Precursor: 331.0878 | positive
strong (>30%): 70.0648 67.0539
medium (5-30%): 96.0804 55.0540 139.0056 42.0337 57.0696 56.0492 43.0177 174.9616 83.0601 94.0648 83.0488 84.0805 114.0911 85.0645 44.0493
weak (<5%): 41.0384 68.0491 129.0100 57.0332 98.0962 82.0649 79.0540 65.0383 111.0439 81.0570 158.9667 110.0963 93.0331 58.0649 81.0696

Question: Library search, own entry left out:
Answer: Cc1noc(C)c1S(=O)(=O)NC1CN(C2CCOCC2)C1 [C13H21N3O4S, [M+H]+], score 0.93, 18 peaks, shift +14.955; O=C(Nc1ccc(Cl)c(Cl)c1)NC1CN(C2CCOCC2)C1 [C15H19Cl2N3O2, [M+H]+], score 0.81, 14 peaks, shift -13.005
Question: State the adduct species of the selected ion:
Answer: [M+H]+
Question: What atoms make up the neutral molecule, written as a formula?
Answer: C14H19ClN2O3S
Question: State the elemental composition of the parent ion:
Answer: C14H20ClN2O3S+
Question: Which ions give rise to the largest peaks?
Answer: 96.0804 C6H10N+, 70.0648 C4H8N+, 67.0539 C5H7+
Question: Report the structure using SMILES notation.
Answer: O=S(=O)(NC1CN(C2CCOCC2)C1)c1ccccc1Cl
Question: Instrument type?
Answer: Orbitrap ID-X
Question: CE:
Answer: NCE 60%
